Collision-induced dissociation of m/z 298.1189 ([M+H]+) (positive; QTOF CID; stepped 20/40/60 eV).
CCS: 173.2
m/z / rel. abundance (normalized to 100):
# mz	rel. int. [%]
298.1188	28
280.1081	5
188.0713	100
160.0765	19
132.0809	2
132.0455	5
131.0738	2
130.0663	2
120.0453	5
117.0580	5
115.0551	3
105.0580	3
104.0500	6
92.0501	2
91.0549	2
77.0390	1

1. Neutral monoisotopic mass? 297.1113
2. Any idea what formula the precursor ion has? C16H16N3O3+
3. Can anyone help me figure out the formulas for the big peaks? 188.0713 C11H10NO2+; 160.0765 C10H10NO+; 104.0500 C7H6N+
4. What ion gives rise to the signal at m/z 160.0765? C10H10NO+
5. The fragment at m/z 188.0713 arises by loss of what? C5H6N2O
6. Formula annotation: C16H15N3O3
7. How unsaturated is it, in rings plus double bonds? 11
8. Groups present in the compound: amide, lactam, phenol, benzene ring, pyridine
9. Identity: N-(3-hydroxypyridin-2-yl)-4-(2-oxopyrrolidin-1-yl)benzamide
10. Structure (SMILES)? O=C(Nc1ncccc1O)c1ccc(N2CCCC2=O)cc1
